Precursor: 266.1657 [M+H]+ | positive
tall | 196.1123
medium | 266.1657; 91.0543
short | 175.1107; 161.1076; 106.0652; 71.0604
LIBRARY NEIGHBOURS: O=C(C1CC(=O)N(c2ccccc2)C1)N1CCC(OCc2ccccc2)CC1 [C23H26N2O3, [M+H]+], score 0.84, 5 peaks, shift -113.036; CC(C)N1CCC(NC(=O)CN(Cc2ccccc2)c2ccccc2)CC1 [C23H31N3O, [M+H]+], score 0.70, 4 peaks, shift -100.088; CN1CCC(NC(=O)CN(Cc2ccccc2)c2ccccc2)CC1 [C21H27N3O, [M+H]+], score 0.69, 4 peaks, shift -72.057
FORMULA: C17H19N3
FRAGMENTS: 196.1123 C14H14N+, 91.0543 C7H7+
CLASS: Benzenoids > Benzene and substituted derivatives > Phenylmethylamines
SMILES: c1ccc(CN(CC2=NCCN2)c2ccccc2)cc1
NAME: antazoline
INSTRUMENT: Orbitrap ID-X
COLLISION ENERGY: 20% (normalized)
